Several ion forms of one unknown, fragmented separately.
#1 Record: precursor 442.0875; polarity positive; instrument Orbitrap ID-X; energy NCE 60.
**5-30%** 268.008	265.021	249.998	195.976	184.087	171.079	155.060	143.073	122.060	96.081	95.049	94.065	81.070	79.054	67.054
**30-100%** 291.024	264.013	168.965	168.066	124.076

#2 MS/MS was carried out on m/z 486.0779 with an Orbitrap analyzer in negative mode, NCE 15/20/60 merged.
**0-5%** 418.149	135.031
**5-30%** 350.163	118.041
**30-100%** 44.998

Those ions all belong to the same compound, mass 441.0802 from 442.0875 as [M+H]+, 441.0797 from 486.0779 as [M+HCOO]-.
Q: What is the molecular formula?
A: C20H20BrN5O2
Q: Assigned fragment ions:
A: from the [M+HCOO]- precursor, 350.163 C19H20N5O2-; 118.041 C6H4N3-
Q: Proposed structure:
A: C1CCCc2onc(C(=O)N3CCn4c(Cc5cccc(Br)c5)nnc4C3)c21
